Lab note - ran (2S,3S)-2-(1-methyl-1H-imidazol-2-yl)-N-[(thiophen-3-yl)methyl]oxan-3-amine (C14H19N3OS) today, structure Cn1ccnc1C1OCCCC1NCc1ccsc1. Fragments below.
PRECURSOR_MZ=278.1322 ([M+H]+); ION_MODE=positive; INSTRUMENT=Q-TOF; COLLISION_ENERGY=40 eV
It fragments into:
97.0113   100 (C5H5S+)
95.0610   17 (C5H7N2+)
165.1026   13 (C9H13N2O+)
96.0688   12 (C5H8N2+)
191.0638   6
137.0713   5 (C7H9N2O+)
123.0559   4 (C6H7N2O+)
135.0921   3 (C8H11N2+)
Collision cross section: 160.1
